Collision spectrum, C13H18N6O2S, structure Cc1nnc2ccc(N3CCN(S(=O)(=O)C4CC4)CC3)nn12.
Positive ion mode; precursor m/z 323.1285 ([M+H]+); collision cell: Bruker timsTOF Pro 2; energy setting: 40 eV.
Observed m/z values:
ABUNDANT [>30%]: 135.068 [C6H7N4+], 162.079, 163.086, 176.094 [C8H10N5+], 189.094, 190.110 [C9H12N5+], 217.120 [C10H13N6+], 323.129 [C13H19N6O2S+]
LESS ABUNDANT [5-30%]: 94.053, 108.069, 121.077, 122.072, 149.095, 150.091, 161.083 [C8H9N4+], 188.094 [C9H10N5+]
